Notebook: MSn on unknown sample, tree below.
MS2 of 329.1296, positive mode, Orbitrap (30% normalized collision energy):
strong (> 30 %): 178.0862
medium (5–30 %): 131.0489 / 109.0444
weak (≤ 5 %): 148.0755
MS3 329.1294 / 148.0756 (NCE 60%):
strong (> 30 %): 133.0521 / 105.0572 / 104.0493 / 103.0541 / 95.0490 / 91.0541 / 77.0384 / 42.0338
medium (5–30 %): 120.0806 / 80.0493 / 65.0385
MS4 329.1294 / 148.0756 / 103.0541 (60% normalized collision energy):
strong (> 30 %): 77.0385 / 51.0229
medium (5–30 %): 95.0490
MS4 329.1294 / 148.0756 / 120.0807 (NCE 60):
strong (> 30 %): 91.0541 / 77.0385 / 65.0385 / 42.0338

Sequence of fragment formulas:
C18H18FN2O3+, minus C9H8FNO2 gives C9H10NO+, minus CH3NO gives C8H7+
C18H18FN2O3+, minus C9H8FNO2 gives C9H10NO+, minus CO gives C8H10N+
- Note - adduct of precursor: [M+H-H2O]+
- Deduce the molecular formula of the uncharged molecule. C18H19FN2O4
- Annotation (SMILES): CC(O)(CNC(=O)NCc1ccc(F)cc1)c1ccc2c(c1)OCO2
